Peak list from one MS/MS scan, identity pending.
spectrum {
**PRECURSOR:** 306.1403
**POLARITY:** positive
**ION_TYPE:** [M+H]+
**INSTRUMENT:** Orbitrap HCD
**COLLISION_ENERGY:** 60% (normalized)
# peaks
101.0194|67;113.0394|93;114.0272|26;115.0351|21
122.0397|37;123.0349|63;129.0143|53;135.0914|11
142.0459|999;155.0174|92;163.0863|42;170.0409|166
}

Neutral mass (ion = [M+H]+): 306.1403 - 1.0073 = 305.1330 Da.
5 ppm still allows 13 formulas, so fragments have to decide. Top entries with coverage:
C9H14F3N9 +2.0 ppm, 73%
C16H17F2N3O -3.1 ppm, 100%
C8H19ClF3N7 -4.0 ppm, 19%
C11H23N5OS2 -4.5 ppm, 79%
In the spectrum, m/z 122.0397 is attributed to C7H5FN+ from C16H17F2N3O, which C11H23N5OS2 cannot reproduce.
Looks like C16H17F2N3O is the answer: fragments fit, -3.1 ppm, RDBE 9.
My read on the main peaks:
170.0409 C8H6F2NO+, loss of C8H12N2
163.0863 C9H11N2O+, loss of C7H7F2N
155.0174 C7H3F2NO+, loss of C9H15N2
142.0459 C7H6F2N+, loss of C9H12N2O
122.0397 C7H5FN+, loss of C9H13FN2O
Cleavage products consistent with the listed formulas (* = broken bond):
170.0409 *C(=O)N(C)c1cc(F)ccc1F
163.0863 *C(=O)c1c2c(nn1C)CCCC2
155.0174 *C(=O)N(*)c1cc(F)ccc1F
142.0459 *N(C)c1cc(F)ccc1F
Record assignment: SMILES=c1cc(F)cc(N(C)C(=O)c2c3c(nn2C)CCCC3)c1F; formula=C16H17F2N3O
